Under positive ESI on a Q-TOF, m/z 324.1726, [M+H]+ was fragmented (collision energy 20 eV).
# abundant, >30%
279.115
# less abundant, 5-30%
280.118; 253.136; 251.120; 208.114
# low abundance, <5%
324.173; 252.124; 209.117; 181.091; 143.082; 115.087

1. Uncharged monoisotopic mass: 323.1645
2. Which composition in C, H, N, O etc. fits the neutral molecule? C16H22FN3O3
3. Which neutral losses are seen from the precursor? C2H7N (dimethylamine or ethylamine) to 279.115
4. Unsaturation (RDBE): 7
5. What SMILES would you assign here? c1c(F)cccc1C1CN(C(C)C(=O)NC(=O)NCC)CCO1
6. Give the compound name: 3-ethyl-1-{2-[2-(3-fluorophenyl)morpholin-4-yl]propanoyl}urea
